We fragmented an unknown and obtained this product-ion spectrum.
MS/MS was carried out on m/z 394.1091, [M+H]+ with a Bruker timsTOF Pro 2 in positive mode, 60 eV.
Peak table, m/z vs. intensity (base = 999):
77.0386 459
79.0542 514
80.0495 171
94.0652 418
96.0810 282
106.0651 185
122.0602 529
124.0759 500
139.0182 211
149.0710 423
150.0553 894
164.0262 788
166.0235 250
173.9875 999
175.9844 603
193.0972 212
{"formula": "C19H21Cl2N3O2", "smiles": "O=C(c1noc2c1CCCC2)N1CCCN(c2ccc(Cl)c(Cl)c2)CC1"}
